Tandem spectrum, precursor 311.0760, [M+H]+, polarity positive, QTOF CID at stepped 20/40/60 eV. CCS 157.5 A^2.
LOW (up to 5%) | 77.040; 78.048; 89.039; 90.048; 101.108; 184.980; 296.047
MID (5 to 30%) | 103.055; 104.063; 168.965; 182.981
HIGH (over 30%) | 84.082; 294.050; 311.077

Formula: C14H19BrN2O
Rdbe: 6
Smiles: NC1CCCN(C(=O)CCc2ccccc2Br)C1
